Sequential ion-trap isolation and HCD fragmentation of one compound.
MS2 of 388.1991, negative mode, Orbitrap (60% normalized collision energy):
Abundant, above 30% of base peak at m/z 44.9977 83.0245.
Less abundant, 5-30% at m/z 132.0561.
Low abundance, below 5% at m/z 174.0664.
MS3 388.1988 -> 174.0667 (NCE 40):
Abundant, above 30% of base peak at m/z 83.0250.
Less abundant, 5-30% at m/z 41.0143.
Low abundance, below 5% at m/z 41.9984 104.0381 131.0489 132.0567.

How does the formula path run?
C19H26N5O4- -(C10H18N2O3)-> C9H8N3O-
Q: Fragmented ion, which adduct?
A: [M+HCOO]-
Q: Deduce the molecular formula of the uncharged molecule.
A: C18H25N5O2
Q: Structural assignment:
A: C(CC1CCN(C)CC1)NC(=O)Nc1cccc(-c2noc(C)n2)c1
